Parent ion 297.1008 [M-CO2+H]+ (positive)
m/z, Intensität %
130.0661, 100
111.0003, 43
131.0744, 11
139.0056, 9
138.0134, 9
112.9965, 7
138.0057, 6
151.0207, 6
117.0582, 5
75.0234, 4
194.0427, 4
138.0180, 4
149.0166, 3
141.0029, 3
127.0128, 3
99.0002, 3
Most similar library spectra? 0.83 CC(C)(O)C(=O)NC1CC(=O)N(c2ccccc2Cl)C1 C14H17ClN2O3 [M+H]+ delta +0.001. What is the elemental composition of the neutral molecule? C15H17ClN2O5. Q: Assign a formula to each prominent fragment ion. 138.0134 C7H5ClN+; 131.0744 C9H9N+; 130.0661 C9H8N+; 117.0582 C8H7N+; 111.0003 C6H4Cl+. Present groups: carboxylic acid; amide; lactam; methoxy; benzene ring; aryl chloride. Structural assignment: N(C(=O)C(C)(OC)C(=O)O)C1CC(=O)N(c2ccccc2Cl)C1. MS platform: Bruker timsTOF Pro 2. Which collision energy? 60 eV. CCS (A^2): 163.7.
